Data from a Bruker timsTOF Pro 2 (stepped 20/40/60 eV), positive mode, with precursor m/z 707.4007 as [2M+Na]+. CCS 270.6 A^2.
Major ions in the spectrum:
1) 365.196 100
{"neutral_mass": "342.2056", "formula": "C19H26N4O2", "precursor_ion": "C38H52N8NaO4+", "rdbe": "9"}
